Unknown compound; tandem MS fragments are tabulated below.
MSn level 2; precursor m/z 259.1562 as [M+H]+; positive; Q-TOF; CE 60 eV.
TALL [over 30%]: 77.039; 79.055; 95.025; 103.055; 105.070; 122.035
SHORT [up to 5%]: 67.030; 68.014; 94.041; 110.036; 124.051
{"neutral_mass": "258.1481", "precursor_ion": "C14H19N4O+", "fragments": "122.035 C5H4N3O+, 105.070 C8H9+, 103.055 C8H7+, 95.025 C4H3N2O+, 94.041 C4H4N3+, 79.055 C6H7+, 77.039 C6H5+", "diagnostic_ions": "77.039 = phenyl", "formula": "C14H18N4O", "rdbe": "8", "groups": "amide, aniline nitrogen, benzene ring, pyrazole", "smiles": "Cc1ccccc1CNc1[nH]ncc1C(=O)N(C)C"}
